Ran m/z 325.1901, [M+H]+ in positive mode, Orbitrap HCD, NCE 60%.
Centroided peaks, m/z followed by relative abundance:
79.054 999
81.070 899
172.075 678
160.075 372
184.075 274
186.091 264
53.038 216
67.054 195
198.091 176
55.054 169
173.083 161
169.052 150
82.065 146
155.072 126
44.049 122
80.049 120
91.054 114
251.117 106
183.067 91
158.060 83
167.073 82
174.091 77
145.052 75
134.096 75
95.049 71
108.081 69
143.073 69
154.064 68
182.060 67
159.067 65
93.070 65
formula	C20H24N2O2
groups	alcohol, methoxy, tertiary amine, benzene ring, pyridine, piperidine
smiles	C=CC1CN2CCC1CC2C(O)c1ccnc2ccc(OC)cc12
reported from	Cinchona calisaya, Cinchona pubescens, Cinchona officinalis, Ciliosemina pedunculata and 1 more
